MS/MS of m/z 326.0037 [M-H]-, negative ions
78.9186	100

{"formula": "C13H14BrNO4", "fragments": "78.9186 Br-", "rdbe": "7", "smiles": "C(=O)(O)C1CCCN1C(=O)c1cc(OC)ccc1Br", "instrument": "Bruker timsTOF Pro 2", "collision_energy": "40 eV", "ccs": "228.0"}
